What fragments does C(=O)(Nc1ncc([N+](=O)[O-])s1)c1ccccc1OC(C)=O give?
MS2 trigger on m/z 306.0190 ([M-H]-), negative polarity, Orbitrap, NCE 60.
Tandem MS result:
+ (0-5%): 69.9751; 96.9860 [C3HN2S-]; 155.9991; 189.9959 | ++ (5-30%): 45.9929 [NO2-]; 81.9751 [C3NS-]; 83.0245; 112.9809 [C3HN2OS-]; 113.9887 [C3H2N2OS-] | +++ (30-100%): 57.9751; 95.9781 [C3N2S-]; 138.9963
